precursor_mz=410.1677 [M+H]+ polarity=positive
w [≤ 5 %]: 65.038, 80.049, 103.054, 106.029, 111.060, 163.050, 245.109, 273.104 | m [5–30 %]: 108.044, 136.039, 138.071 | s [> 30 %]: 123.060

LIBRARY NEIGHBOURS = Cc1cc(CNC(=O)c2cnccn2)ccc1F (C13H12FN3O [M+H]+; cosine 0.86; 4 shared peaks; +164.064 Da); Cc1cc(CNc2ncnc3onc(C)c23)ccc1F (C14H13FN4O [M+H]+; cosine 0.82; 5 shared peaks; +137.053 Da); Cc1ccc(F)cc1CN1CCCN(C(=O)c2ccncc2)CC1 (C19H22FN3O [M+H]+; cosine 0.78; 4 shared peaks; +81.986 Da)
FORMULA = C23H21F2N3O2
GROUPS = amide; benzene ring; pyridine; aryl fluoride
SMILES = Cc1cc(CNC(=O)c2cncc(C(=O)NCc3ccc(F)c(C)c3)c2)ccc1F
INSTRUMENT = Orbitrap ID-X
COLLISION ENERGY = NCE 60
